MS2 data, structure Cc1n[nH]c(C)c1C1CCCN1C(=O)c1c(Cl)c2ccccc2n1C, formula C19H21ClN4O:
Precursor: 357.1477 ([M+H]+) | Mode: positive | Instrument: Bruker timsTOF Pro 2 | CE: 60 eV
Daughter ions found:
intense (>30%) | 123.000	164.027 [C9H7ClN+]	192.022 [C10H7ClNO+]
faint (<5%) | 109.077 [C6H9N2+]
Ion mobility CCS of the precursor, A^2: 186.7
